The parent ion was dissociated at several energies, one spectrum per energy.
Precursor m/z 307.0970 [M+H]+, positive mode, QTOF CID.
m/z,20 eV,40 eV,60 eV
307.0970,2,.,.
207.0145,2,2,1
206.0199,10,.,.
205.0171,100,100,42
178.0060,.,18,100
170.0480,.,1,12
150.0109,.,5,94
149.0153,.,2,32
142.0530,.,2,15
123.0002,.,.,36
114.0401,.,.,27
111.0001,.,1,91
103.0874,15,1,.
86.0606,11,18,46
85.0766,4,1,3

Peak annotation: 205.0171 C10H6ClN2O+, 142.0530 C9H6N2+, 111.0001 C6H4Cl+, 103.0874 C4H11N2O+, 86.0606 C4H8NO+
What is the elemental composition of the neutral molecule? C14H15ClN4O2
Candidate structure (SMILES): NC(=O)CCCNC(=O)c1c[nH]nc1-c1cccc(Cl)c1
Library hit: 4-{[3-(3-chlorophenyl)-1H-pyrazol-4-yl]formamido}butanamide
